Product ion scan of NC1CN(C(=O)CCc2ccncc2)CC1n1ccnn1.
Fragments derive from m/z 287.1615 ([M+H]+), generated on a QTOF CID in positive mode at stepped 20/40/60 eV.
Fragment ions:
#MZ,rel. int.,label
83.0615,6,C4H7N2+
85.0768,4,C4H9N2+
106.0661,76,C7H8N+
126.1033,12,
134.0610,12,C8H8NO+
203.1186,14,C12H15N2O+
259.1560,5,
287.1618,100,C14H19N6O+
Ion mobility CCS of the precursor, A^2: 159.3
